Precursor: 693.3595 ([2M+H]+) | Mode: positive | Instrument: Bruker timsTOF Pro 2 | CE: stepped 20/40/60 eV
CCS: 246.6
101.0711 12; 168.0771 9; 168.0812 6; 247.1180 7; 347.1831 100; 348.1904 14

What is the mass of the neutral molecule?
346.1753
What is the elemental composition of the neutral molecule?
C16H22N6O3
What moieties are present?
nitrile; urea; piperidine; pyrimidine
SMILES:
CN1CCN(C2CCN(c3c(C#N)c(=O)n(C)c(=O)n3C)CC2)C1=O
